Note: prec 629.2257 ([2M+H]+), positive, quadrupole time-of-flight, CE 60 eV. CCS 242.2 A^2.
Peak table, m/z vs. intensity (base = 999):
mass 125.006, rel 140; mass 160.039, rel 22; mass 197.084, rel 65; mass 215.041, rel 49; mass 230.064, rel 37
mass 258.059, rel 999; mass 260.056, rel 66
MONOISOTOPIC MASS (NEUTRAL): 314.1089
Formula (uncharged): C17H18N2O2S
Major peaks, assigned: 258.059 C14H12NO2S+; 230.064 C13H12NOS+; 125.006 C6H5OS+
Canonical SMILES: Cc1ccc(C(=O)NC2CC2)cc1NC(=O)c1sccc1C
